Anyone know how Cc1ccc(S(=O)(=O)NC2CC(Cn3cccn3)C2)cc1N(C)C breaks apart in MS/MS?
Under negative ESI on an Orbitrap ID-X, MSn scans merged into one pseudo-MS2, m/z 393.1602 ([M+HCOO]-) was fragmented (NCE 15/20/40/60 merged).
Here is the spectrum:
mz | 44.9977 | 63.9620 | 64.9698 | 67.0297 | 175.1235 | 182.0276 | 198.0588 | 224.0619 | 239.0856 | 347.1545
abundance | 46 | 218 | 103 | 26 | 22 | 34 | 77 | 25 | 304 | 999
